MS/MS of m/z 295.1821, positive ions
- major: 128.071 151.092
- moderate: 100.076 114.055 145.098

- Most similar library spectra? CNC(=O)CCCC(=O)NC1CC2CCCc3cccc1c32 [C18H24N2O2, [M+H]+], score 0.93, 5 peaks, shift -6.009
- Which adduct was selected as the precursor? [M+H]+
- Candidate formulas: C16H23FN2O2 (+1.6 ppm), C19H22N2O (+5.5 ppm), C16H26N2OS (-6.0 ppm), C14H22F4N2 (+9.9 ppm); 14 CHNOPSFCl formulas within 10 ppm
- Composition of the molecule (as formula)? C16H23FN2O2
- Annotated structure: CNC(=O)CCCC(=O)NC(C)c1cc(C)c(F)c(C)c1
- Name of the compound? N'-[1-(4-fluoro-3,5-dimethylphenyl)ethyl]-N-methylpentanediamide
- Instrument: Bruker timsTOF Pro 2
- Which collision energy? 20 eV
- CCS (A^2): 177.8
